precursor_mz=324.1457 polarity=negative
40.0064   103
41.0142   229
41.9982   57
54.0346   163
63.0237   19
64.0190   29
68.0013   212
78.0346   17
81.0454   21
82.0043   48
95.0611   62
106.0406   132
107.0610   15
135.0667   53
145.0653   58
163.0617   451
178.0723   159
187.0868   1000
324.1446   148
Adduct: [M-H]-
Neutral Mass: 325.1539
Candidate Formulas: C14H23ClF3N3 (-0.9 ppm), C17H27NOS2 (-1.3 ppm), C17H19N5O2 (-2.8 ppm), C11H24ClN5O4 (+4.0 ppm); 16 CHNOPSFCl formulas within 5 ppm
Formula: C17H19N5O2
Fragments: 163.0617 C7H7N4O-; 68.0013 C2N2O-; 41.0142 CHN2-
Smiles: Cc1cc(-c2nnc(NC(=O)Cc3ccc(C)c(C)c3)o2)n(C)n1
Instrument: Orbitrap ID-X, MSn scans merged into one pseudo-MS2
Collision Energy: NCE 20/30/40/60 merged
